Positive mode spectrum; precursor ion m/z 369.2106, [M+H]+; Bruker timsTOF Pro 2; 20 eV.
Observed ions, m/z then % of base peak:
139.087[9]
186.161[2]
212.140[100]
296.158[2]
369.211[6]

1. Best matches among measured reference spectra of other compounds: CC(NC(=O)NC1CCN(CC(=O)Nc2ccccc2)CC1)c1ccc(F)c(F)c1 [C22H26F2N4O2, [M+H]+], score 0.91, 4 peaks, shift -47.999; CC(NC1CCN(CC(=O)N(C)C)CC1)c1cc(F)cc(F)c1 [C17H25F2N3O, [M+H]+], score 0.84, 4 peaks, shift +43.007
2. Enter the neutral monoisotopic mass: 368.2024
3. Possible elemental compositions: C16H31F2N2O3P (-1.9 ppm), C17H31ClF2N2O2 (-2.4 ppm), C18H26F2N4O2 (+2.6 ppm), C13H26F6N4O (+6.1 ppm), C18H31F3O2S (+9.9 ppm); 48 CHNOPSFCl formulas within 10 ppm
4. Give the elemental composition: C18H26F2N4O2
5. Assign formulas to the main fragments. 212.140 C10H18N3O2+
6. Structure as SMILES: CC(NC(=O)NC1CCN(CC(=O)N(C)C)CC1)c1ccc(F)c(F)c1
